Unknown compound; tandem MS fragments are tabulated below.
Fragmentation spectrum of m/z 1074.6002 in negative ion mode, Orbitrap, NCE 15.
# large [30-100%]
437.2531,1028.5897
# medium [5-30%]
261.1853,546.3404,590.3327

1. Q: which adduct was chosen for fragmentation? [M+HCOO]-
2. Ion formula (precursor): C57H88NO18-
3. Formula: C56H87NO16
4. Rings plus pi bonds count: 14
5. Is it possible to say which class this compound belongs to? Macrolide lactams
6. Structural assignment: COC1CC2CCC(C)C(O)(O2)C(=O)C(=O)N2CCCCC2C(=O)OC(C(C)CC2CCC(OC(=O)C(C)(CO)CO)C(OC)C2)CC(=O)C(C)C=C(C)C(O)C(OC)C(=O)C(C)CC(C)C=CC=CC=C1C
7. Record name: Temsirolimus
